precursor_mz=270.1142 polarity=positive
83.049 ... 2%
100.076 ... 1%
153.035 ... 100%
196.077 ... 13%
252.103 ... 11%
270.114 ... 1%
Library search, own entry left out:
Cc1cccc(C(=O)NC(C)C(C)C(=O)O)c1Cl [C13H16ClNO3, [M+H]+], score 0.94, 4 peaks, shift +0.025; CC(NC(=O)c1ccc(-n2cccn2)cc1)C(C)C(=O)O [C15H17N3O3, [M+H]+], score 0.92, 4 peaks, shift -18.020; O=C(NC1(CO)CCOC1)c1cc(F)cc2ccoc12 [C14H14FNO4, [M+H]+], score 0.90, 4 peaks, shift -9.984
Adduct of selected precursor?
[M+H]+
So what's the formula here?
C13H16FNO4
Q: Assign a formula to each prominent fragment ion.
252.103 C13H15FNO3+, 196.077 C10H11FNO2+, 153.035 C8H6FO2+
Losses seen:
H2O (water) to 252.103
SMILES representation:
COc1ccc(C(=O)NC(C)C(C)C(=O)O)c(F)c1
Identify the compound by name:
3-[(2-fluoro-4-methoxyphenyl)formamido]-2-methylbutanoic acid
MS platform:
Bruker timsTOF Pro 2
Which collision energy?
20 eV
CCS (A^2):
155.9
